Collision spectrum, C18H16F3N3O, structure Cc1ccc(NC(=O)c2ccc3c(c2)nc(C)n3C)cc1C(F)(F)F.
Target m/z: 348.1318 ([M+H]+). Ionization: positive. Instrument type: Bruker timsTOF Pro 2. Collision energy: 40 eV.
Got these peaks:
dominant [over 30%]	328.1253 [C18H16F2N3O+]; 308.1195 [C18H15FN3O+]; 182.0416 [C9H6F2NO+]; 173.0713 [C10H9N2O+]
intermediate [5 to 30%]	348.1314 [C18H17F3N3O+]; 327.1177 [C18H15F2N3O+]; 313.1018 [C17H13F2N3O+]; 288.1129 [C18H14N3O+]; 285.1180; 273.0894; 265.1126; 162.0352 [C9H5FNO+]; 146.0841 [C9H10N2+]; 145.0764 [C9H9N2+]
minor [up to 5%]	310.1179; 307.1122 [C18H14FN3O+]
Ion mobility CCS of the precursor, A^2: 187.7
